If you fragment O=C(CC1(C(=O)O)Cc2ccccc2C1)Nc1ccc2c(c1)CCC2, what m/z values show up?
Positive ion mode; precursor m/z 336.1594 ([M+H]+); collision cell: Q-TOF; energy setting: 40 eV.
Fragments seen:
**over 30%** 129.0705 [C10H9+] 131.0862 [C10H11+] 132.0813 [C9H10N+] 134.0970 [C9H12N+] 160.0762 [C10H10NO+]
**5 to 30%** 91.0547 [C7H7+] 105.0702 [C8H9+] 106.0660 [C7H8N+] 115.0546 [C9H7+] 117.0707 [C9H9+] 133.0653 [C9H9O+] 157.0654 [C11H9O+] 248.1438 [C18H18N+] 290.1549 [C20H20NO+]
**up to 5%** 128.0625 [C10H8+]
